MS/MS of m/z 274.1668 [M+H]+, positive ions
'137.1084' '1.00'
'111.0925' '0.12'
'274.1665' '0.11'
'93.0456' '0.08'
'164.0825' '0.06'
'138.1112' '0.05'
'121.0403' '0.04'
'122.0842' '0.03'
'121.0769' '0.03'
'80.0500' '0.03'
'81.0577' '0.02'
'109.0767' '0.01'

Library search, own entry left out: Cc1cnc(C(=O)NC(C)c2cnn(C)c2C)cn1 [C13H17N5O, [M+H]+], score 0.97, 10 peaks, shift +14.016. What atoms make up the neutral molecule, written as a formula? C14H19N5O. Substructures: amide; pyrazole. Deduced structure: Cc1cnc(C(=O)NC(C)c2c(C)nn(C)c2C)cn1. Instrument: Bruker timsTOF Pro 2. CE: 20/40/60 eV combined. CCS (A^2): 169.0.
